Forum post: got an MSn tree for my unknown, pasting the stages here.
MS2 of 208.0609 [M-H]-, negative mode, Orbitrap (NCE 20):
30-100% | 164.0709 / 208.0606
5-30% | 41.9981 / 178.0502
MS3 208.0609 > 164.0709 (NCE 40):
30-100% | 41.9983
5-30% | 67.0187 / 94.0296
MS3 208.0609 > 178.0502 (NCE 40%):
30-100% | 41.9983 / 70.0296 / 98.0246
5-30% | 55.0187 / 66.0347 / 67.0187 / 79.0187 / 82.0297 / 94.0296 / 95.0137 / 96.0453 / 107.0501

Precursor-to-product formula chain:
C10H10NO4- -(CO2)-> C9H10NO2-
C10H10NO4- -(CH2O)-> C9H8NO3-
Suggest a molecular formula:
C10H11NO4
Class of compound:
Pyrrolidines
In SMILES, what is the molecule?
C(=O)(O)C1CC(=O)N(Cc2ccco2)C1
